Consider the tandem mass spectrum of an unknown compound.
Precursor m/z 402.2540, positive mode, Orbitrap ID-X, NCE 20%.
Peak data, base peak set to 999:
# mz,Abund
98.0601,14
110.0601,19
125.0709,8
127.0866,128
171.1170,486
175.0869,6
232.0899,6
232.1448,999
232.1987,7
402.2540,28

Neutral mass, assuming [M+H]+: 402.2540 - 1.0073 = 401.2467 Da.
23 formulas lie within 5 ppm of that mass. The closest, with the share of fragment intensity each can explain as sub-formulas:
C26H31N3O 0.0 ppm, 99%
C16H29F2N9O +1.0 ppm, 100%
C23H32FN3O2 -2.8 ppm, 100%
C12H36N9O2PS +4.2 ppm, 98%
Fragment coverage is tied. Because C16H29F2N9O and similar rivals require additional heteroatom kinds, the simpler C26H31N3O is chosen (0.0 ppm; RDBE 13).
Product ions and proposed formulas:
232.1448 C13H18N3O+, loss of C13H14
171.1170 C13H15+, loss of C13H17N3O
127.0866 C6H11N2O+, loss of C20H21N
Everything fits O=C1NCN(c2ccccc2)C12CCN(C1CCC3CCCc4cccc1c43)CC2, a C26H31N3O molecule.
